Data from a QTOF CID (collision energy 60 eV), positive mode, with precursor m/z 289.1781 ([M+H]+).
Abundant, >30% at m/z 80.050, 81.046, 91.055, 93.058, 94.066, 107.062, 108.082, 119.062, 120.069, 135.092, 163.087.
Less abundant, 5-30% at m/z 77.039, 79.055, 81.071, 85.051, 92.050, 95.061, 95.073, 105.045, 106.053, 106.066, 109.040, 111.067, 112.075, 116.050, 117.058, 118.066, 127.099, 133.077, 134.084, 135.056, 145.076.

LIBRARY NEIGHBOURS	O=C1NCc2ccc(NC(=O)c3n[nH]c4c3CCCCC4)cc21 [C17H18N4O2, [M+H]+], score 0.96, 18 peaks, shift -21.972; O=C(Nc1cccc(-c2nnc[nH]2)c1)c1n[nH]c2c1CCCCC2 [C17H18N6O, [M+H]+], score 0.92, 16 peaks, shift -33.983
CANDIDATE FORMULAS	C11H21FN6O2 (-0.6 ppm), C14H20N6O (+3.3 ppm), C16H26F2S (-5.2 ppm), C9H20F4N6 (+7.9 ppm), C11H24N6OS (-8.4 ppm); 15 CHNOPSFCl formulas within 10 ppm
FORMULA	C14H20N6O
FRAGMENTS	163.087 C9H11N2O+; 135.092 C8H11N2+; 119.062 C7H7N2+; 107.062 C6H7N2+; 93.058 C6H7N+
GROUPS	amide, pyrazole
SMILES	CC(C)c1nnc(NC(=O)c2n[nH]c3c2CCCCC3)[nH]1
NAME	N-[5-(propan-2-yl)-4H-1,2,4-triazol-3-yl]-1H,4H,5H,6H,7H,8H-cyclohepta[c]pyrazole-3-carboxamide
